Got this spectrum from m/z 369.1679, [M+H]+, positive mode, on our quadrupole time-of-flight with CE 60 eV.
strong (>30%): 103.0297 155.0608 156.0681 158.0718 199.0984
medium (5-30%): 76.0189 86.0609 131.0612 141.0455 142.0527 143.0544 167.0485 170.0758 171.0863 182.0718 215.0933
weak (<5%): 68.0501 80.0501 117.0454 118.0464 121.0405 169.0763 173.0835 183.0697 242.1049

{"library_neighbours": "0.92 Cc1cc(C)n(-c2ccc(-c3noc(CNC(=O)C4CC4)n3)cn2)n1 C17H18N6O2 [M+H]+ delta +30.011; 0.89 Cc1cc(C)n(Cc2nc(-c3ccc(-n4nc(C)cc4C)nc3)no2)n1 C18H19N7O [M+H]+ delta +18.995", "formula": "C18H20N6O3", "fragments": "215.0933 C11H11N4O+, 199.0984 C11H11N4+, 158.0718 C9H8N3+, 156.0681 C10H8N2+, 155.0608 C10H7N2+, 142.0527 C9H6N2+, 141.0455 C9H5N2+, 76.0189 C5H2N+", "groups": "amide; alcohol; pyridine; pyrrolidine; pyrazole", "smiles": "CC(=O)N1CC(O)CC1c1nc(-c2ccc(-n3nc(C)cc3C)nc2)no1"}
